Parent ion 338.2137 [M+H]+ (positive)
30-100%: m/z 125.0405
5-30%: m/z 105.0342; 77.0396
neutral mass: 337.2053
formula: C19H28FNO3
fragments: 125.0405 C7H6FO+
smiles: CCOc1ccc(CN2CCC3(CC2)C(O)CC3OCC)cc1F
name: 3-ethoxy-7-[(4-ethoxy-3-fluorophenyl)methyl]-7-azaspiro[3.5]nonan-1-ol
instrument: Bruker timsTOF Pro 2
collision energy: 60 eV
ccs: 181.9
